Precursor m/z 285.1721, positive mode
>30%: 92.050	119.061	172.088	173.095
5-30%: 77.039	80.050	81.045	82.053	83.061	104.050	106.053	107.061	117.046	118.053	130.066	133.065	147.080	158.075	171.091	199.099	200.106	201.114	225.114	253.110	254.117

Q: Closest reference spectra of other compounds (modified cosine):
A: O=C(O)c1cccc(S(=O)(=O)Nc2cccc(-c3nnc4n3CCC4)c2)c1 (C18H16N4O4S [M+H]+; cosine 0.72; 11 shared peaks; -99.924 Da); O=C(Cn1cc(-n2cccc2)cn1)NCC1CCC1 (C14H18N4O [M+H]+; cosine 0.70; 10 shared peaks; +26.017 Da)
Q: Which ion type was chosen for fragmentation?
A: [M+H]+
Q: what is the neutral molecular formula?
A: C16H20N4O
Q: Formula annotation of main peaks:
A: 201.114 C11H13N4+, 199.099 C11H11N4+, 172.088 C10H10N3+, 158.075 C11H10O+, 92.050 C6H6N+
Q: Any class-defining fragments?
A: 77.039 = phenyl
Q: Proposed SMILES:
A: CC(C)(C)C(=O)Nc1cccc(-c2nc(C3CC3)n[nH]2)c1
Q: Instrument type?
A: Bruker timsTOF Pro 2
Q: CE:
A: 60 eV
